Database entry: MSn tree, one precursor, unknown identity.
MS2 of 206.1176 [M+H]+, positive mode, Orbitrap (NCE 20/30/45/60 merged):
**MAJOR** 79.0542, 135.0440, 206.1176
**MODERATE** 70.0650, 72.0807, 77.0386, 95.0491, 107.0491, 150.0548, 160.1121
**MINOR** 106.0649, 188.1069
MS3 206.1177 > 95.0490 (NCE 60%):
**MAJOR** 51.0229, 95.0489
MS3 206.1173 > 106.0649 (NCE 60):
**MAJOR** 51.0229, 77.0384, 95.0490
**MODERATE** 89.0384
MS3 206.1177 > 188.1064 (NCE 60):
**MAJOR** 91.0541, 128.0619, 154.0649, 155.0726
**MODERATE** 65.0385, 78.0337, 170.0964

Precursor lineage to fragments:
C12H16NO2+ -(C6H9NO)-> C6H7O+
C12H16NO2+ -(C5H8O2)-> C7H8N+
C12H16NO2+ -(H2O)-> C12H14NO+
Formula: C12H15NO2
Smiles: O=C(O)C(c1ccccc1)N1CCCC1
